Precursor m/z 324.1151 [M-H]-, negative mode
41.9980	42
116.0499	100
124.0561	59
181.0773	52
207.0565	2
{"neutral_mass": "325.1227", "candidate_formulas": "C18H16FN3O2 (-0.9 ppm), C9H18F2N7O2P (-1.2 ppm), C12H22Cl2FN5 (-3.9 ppm); 24 CHNOPSFCl formulas within 5 ppm", "formula": "C18H16FN3O2", "precursor_ion": "C18H15FN3O2-", "fragments": "116.0499 C8H6N-; 41.9980 CNO-", "smiles": "N(C(=O)CNC(=O)c1c[nH]c2ccccc12)c1ccc(C)c(F)c1", "instrument": "Orbitrap ID-X", "collision_energy": "NCE 60%"}
